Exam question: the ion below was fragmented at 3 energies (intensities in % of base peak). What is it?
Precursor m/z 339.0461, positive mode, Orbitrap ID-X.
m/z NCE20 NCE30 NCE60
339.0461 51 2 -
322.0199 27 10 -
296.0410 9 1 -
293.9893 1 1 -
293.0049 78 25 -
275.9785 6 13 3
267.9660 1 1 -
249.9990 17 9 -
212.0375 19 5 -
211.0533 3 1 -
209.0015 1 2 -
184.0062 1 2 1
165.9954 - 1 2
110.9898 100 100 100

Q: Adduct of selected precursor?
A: [M+H]+
Q: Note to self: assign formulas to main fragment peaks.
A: 322.0199 C14H12NO4S2+, 293.0049 C12H9N2O3S2+, 275.9785 C12H6NO3S2+, 249.9990 C11H8NO2S2+, 212.0375 C9H10NO3S+, 110.9898 C5H3OS+
Q: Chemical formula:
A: C14H14N2O4S2
Q: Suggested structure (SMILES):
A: c1(NC(=O)c2cccs2)sc(C(N)=O)c(C)c1C(=O)OCC
